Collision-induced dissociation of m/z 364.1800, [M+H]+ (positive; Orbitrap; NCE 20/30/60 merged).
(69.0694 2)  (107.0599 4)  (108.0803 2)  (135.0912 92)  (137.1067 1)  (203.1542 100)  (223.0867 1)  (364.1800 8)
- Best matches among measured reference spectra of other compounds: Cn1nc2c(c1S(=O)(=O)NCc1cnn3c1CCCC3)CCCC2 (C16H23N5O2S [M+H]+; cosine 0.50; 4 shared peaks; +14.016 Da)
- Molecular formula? C17H25N5O2S
- Which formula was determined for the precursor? C17H26N5O2S+
- Give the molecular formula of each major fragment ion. 203.1542 C13H19N2+; 135.0912 C8H11N2+
- Rings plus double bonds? 8
- SMILES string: C(NS(=O)(=O)c1cn(C)cn1)c1nn(C2CCCC2)c2c1CCCC2
